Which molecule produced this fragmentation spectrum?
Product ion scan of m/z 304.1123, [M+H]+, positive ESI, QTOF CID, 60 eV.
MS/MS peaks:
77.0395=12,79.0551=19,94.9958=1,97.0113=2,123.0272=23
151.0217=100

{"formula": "C15H17N3O2S", "name": "3-(1-{4H,5H,6H-cyclopenta[b]thiophene-2-carbonyl}pyrrolidin-2-yl)-5-methyl-1,2,4-oxadiazole", "smiles": "Cc1nc(C2CCCN2C(=O)c2cc3c(s2)CCC3)no1"}
